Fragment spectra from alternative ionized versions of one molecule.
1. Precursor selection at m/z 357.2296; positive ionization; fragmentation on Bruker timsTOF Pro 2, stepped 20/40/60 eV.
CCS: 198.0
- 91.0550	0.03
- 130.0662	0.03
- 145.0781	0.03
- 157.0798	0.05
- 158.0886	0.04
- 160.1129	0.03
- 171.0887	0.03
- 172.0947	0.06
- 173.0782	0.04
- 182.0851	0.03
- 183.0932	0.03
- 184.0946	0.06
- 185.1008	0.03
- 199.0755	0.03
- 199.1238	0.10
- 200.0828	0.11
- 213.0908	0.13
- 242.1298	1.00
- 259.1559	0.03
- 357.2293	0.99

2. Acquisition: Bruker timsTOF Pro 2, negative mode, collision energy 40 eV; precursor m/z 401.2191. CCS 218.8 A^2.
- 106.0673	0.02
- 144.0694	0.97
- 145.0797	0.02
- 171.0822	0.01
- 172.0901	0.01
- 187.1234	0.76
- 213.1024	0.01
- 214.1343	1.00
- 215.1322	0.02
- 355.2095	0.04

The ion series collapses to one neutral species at 356.2223 from 357.2296 as [M+H]+; 356.2209 from 401.2191 as [M+HCOO]-.
Question: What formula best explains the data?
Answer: C20H28N4O2
Question: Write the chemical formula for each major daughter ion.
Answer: from the [M+HCOO]- precursor, 214.1343 C13H16N3-; 187.1234 C12H15N2-
Question: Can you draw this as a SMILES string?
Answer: CCCc1c(NC(=O)NC2CCCOCC2)cnn1-c1cccc(C)c1
Question: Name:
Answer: 3-[1-(3-methylphenyl)-5-propyl-1H-pyrazol-4-yl]-1-(oxepan-4-yl)urea
